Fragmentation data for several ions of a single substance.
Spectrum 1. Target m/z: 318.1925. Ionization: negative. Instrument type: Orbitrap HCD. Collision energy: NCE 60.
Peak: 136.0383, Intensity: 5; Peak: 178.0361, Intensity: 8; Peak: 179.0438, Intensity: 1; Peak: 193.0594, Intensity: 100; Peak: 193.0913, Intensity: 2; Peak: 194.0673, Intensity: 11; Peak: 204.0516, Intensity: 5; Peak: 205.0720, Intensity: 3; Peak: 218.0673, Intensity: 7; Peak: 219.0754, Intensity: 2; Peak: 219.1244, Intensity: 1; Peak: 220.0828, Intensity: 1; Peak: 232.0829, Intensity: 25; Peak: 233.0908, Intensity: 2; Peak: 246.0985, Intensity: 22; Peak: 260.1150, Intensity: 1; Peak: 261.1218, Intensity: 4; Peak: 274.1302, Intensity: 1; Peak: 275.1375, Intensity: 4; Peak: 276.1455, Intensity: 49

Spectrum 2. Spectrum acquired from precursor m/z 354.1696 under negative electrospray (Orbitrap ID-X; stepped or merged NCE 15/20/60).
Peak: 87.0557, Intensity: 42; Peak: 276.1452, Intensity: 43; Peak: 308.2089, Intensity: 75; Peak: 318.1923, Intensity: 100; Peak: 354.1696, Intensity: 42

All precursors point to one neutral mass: 319.1998 from 318.1925 as [M-H]-; 319.2002 from 354.1696 as [M+Cl]-.
{"formula": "C16H25N5O2", "fragments": "from the [M+Cl]- precursor, 318.1923 C16H24N5O2-; 276.1452 C13H18N5O2-", "smiles": "CC(C)n1c(NC2CCCCC2)nc2c1c(=O)n(C)c(=O)n2C", "name": "8-(cyclohexylamino)-7-isopropyl-1,3-dimethyl-3,7-dihydro-1H-purine-2,6-dione"}
